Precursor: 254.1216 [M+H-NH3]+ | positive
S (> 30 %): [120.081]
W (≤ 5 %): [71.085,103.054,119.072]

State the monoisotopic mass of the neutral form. 270.1402. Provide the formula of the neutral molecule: C13H22N2O2S. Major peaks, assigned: 120.081 C8H10N+, 119.072 C8H9N+, 103.054 C8H7+, 71.085 C5H11+. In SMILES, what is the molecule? CCC(C)CS(=O)(=O)NCC(N)c1ccccc1. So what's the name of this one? N-(2-amino-2-phenylethyl)-2-methylbutane-1-sulfonamide. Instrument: Bruker timsTOF Pro 2. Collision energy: 20 eV. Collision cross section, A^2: 156.7.
